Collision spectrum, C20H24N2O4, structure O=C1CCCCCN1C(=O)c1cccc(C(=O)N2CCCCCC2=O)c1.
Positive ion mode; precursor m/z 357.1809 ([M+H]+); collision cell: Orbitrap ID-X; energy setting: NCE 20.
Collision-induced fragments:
mass	Height (%)
357.1806	3
262.1074	23
244.0967	100
96.0804	5
